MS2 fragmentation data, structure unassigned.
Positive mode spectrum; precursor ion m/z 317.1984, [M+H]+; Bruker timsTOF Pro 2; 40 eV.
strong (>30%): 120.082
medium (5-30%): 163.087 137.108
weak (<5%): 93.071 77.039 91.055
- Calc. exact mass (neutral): 316.1899
- What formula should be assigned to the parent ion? C17H25N4O2+
- What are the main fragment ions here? 163.087 C9H11N2O+; 137.108 C8H13N2+; 120.082 C8H10N+
- Deduce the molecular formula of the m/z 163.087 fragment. C9H11N2O+
- What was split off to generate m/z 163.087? C8H14N2O
- What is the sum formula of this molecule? C17H24N4O2
- Sum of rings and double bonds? 8
- Which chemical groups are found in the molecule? lactam; urea; pyridine
- Molecular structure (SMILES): Cc1ccc(CNC(=O)NCC2CC(=O)N(C3CC3)C2)nc1C
